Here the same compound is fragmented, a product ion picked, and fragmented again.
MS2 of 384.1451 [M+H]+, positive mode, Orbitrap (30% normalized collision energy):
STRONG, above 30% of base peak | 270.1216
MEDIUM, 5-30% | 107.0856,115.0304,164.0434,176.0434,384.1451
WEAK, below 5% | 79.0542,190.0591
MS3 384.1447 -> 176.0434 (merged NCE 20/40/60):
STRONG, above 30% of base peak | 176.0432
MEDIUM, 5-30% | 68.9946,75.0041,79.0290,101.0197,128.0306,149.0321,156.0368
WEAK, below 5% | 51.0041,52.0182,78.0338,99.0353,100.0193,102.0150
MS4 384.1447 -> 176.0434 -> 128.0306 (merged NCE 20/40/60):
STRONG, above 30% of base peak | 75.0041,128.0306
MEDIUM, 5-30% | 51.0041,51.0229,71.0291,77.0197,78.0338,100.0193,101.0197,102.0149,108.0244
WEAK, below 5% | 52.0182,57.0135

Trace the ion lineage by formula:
C17H18F4N5O+ -(C11H13FN2O)-> C6H5F3N3+ -(FHN2)-> C6H4F2N+
{"formula": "C17H17F4N5O", "smiles": "n1nc(N2CC3CCCC3(COc3ncc(F)cn3)C2)ccc1C(F)(F)F"}
